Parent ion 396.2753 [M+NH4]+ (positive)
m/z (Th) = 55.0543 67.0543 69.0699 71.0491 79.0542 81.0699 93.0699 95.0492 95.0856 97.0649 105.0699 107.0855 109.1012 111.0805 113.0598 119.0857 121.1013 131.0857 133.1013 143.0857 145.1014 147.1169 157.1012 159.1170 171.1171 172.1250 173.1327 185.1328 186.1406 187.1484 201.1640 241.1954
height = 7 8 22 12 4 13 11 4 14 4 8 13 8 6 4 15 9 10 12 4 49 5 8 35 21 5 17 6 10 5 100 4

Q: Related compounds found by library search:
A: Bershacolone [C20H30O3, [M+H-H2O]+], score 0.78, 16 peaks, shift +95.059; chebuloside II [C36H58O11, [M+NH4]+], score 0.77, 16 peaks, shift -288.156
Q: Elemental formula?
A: C22H34O5
Q: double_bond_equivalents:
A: 6
Q: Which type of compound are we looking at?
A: Lipids and lipid-like molecules > Prenol lipids > Diterpenoids
Q: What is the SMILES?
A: CC(=O)OCC1=CCC2C(C)(C)CCCC2(C)C12CCC(C)(CC(=O)O)O2
Q: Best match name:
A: 17-Acetoxygrindelic acid
Q: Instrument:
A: Orbitrap ID-X
Q: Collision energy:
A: NCE 60%
